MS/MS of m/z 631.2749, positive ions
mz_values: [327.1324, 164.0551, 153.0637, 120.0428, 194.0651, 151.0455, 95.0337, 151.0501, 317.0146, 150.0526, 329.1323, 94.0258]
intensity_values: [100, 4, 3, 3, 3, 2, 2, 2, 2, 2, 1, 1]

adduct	[2M+Na]+
formula	C16H20N2O4
fragments	327.1324 C16H20N2NaO4+, 153.0637 C5H10N2NaO2+, 120.0428 C5H7NNaO+
name	4-[2-(2,3-dihydro-1H-inden-5-yloxy)acetyl]morpholine-3-carboxamide
smiles	NC(=O)C1COCCN1C(=O)COc1ccc2c(c1)CCC2
instrument	Bruker timsTOF Pro 2
collision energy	60 eV
ccs	247.8
